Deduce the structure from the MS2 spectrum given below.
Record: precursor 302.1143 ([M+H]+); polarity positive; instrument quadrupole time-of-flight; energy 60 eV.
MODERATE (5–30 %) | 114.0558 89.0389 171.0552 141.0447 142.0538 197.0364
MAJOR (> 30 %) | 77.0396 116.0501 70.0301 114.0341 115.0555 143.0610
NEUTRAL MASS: 301.1063
FORMULA: C15H15N3O4
RDBE: 10
GROUPS: carboxylic acid, amide, benzene ring, morpholine, pyrazole
SMILES: O=C(O)c1cc(C(=O)N2CCOCC2)n(-c2ccccc2)n1
